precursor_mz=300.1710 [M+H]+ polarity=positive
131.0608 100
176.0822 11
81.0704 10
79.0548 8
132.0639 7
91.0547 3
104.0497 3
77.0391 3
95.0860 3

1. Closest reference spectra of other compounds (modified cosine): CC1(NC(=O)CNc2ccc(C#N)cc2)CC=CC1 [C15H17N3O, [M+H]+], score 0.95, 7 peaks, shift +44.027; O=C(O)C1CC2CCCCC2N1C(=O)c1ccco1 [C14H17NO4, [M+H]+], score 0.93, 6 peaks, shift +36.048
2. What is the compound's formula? C17H21N3O2
3. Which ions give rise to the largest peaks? 176.0822 C9H10N3O+; 131.0608 C8H7N2+; 91.0547 C7H7+; 81.0704 C6H9+; 79.0548 C6H7+
4. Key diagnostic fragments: 77.0391 = phenyl
5. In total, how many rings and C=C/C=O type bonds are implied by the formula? 9
6. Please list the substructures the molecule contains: amide, aniline nitrogen, nitrile, benzene ring
7. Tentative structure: C=CCC1(NC(=O)CNc2ccc(C#N)cc2)CCOCC1
8. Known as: 2-[(4-cyanophenyl)amino]-N-[4-(prop-2-en-1-yl)oxan-4-yl]acetamide
9. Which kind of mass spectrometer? Bruker timsTOF Pro 2
10. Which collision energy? 40 eV
11. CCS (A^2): 173.7
